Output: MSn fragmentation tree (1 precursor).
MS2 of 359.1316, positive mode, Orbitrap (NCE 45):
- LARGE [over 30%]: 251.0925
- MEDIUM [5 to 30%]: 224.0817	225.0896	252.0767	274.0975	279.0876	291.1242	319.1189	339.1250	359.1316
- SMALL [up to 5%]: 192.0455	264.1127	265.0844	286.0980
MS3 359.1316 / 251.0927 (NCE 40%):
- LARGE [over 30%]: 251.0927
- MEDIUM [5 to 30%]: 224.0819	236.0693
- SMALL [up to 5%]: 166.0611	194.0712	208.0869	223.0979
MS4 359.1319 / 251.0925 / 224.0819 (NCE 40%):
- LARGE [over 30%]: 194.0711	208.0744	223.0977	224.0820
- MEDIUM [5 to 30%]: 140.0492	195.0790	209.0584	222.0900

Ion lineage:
C18H17F2N4O2+, minus C4H6F2O gives C14H11N4O+, minus CHN gives C13H10N3O+
Precursor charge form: [M+H]+
Deduce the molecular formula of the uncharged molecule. C18H16F2N4O2
Propose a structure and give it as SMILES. Cn1c(=O)[nH]c2ncc(-c3cccc(C(=O)NC4(C(F)F)CC4)c3)cc21
Structure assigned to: N-[1-(difluoromethyl)cyclopropyl]-3-{1-methyl-2-oxo-1H,2H,3H-imidazo[4,5-b]pyridin-6-yl}benzamide
